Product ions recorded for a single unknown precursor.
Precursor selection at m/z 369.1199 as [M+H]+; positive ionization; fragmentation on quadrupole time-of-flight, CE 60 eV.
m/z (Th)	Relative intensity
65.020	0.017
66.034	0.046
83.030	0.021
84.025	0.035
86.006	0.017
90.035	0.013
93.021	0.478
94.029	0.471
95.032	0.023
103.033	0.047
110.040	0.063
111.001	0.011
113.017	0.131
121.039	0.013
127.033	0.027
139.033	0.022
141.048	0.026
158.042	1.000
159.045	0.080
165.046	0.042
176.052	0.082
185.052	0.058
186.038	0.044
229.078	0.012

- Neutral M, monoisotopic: 368.1119
- Which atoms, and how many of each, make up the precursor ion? C16H19F2N4O2S+
- For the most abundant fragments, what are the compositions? 158.042 C7H6F2NO+, 113.017 C4H5N2S+, 94.029 C5H4NO+
- Fragment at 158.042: C7H6F2NO+
- The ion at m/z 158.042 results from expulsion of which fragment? C9H13N3OS
- Neutral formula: C16H18F2N4O2S
- Ring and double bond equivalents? 9
- Present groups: amide; aniline nitrogen; pyridine; thiazole
- Which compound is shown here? 1-[6-(2,2-difluoroethoxy)pyridine-2-carbonyl]-4-(1,3-thiazol-2-yl)-1,4-diazepane
- Annotation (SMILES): O=C(c1cccc(OCC(F)F)n1)N1CCCN(c2nccs2)CC1
